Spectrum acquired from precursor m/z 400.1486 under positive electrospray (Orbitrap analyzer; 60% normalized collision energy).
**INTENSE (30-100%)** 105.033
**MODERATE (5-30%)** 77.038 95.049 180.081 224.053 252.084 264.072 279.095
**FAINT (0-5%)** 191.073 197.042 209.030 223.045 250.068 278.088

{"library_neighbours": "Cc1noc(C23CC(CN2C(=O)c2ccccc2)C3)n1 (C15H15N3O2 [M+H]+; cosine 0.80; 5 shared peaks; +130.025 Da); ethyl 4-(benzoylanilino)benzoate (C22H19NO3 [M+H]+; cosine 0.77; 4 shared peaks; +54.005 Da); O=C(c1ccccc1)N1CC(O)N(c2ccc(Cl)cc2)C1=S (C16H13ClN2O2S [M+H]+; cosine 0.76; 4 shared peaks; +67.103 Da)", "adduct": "[M+H]+", "formula": "C24H21N3OS", "diagnostic_ions": "105.033 = benzoyl; 77.038 = phenyl", "class": "Benzoic acids and derivatives", "smiles": "c1ccccc1C(=O)Nc1cc(-c2sc(CC)nc2-c2cccc(C)c2)ccn1"}
